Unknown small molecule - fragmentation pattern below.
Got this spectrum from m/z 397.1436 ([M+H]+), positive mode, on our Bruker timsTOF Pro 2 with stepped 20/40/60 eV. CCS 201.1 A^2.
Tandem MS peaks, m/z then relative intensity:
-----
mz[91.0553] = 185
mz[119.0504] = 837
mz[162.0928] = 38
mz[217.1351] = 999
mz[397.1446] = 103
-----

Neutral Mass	396.1353
Formula	C21H21ClN4O2
Smiles	Cc1ccc(C(=O)N2CCN(Cc3nnc(-c4ccccc4Cl)o3)CC2)cc1
